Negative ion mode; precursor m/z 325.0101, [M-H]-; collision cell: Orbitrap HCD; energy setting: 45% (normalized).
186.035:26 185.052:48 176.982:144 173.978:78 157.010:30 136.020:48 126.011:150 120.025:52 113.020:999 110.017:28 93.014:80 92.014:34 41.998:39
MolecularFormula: C13H8F2N2O4S. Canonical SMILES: O=S(=O)(Nc1cc(-c2ccoc2)no1)c1ccc(F)cc1F. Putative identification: 2,4-DIFLUORO-N-[3-(FURAN-3-YL)-1,2-OXAZOL-5-YL]BENZENE-1-SULFONAMIDE.
